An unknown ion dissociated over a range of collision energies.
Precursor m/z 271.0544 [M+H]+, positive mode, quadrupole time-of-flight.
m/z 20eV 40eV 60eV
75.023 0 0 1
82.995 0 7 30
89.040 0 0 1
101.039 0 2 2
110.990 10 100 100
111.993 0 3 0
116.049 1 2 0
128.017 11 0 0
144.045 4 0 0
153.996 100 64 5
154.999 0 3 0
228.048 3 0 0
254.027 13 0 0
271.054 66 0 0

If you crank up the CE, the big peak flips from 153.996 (C6H4NO2S+) to 110.990 (C5H3OS+).
Q: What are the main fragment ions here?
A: 254.027 C14H8NO2S+, 153.996 C6H4NO2S+, 128.017 C5H6NOS+, 110.990 C5H3OS+, 82.995 C4H3S+
Q: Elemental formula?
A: C14H10N2O2S
Q: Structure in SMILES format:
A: C#Cc1cccc(NC(=O)c2ccc(C(N)=O)s2)c1
